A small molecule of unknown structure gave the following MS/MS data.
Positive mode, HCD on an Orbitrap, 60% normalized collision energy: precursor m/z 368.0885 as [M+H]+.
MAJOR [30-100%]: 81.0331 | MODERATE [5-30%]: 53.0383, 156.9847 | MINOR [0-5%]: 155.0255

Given [M+H]+, one obtains M = 368.0885 - 1.0073 = 367.0812 Da.
66 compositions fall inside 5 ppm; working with C18H19ClFNO2S (+0.9 ppm; RDBE 9).
Product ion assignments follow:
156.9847 C7H3ClFO+, loss of C11H17NOS
81.0331 C5H5O+, loss of C13H15ClFNOS
53.0383 C4H5+, loss of C14H15ClFNO2S
Hence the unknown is O=C(c1c(F)cccc1Cl)N1CCC(CSCc2ccco2)CC1, corresponding to C18H19ClFNO2S.
